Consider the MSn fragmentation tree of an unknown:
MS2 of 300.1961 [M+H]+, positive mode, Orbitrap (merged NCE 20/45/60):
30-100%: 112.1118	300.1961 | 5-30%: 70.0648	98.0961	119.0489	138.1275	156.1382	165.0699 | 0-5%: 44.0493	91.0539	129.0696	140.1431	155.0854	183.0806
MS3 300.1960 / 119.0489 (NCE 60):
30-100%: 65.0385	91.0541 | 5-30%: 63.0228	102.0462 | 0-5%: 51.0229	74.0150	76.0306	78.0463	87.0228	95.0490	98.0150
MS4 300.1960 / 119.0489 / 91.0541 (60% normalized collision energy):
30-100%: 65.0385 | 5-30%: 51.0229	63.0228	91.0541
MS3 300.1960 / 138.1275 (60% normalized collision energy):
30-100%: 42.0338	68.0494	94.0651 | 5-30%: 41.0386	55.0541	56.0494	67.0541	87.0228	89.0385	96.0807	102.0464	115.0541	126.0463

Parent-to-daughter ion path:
C19H26NO2+, minus C10H10O2 gives C9H16N+
Q: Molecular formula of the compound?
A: C19H25NO2
Q: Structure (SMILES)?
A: CC1CCN(CC(O)COc2ccc3ccccc3c2)CC1
